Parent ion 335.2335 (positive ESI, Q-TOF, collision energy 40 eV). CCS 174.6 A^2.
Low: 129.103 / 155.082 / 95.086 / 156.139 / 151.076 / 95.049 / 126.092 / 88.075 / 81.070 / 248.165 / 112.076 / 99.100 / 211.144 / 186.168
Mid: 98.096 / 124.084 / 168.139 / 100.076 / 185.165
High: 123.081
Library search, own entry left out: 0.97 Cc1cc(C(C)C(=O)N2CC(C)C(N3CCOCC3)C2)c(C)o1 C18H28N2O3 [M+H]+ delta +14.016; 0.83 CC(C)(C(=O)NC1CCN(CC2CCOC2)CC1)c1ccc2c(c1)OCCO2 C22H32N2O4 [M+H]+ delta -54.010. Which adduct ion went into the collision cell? [M+H]+. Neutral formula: C19H30N2O3. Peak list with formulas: 185.165 C10H21N2O+; 168.139 C10H18NO+; 155.082 C7H11N2O2+; 129.103 C6H13N2O+; 123.081 C8H11O+; 100.076 C5H10NO+; 98.096 C6H12N+; 95.086 C7H11+. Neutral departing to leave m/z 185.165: C9H10O2. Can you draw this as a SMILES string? CCC1CN(C(=O)C(C)c2cc(C)oc2C)CC1N1CCOCC1.
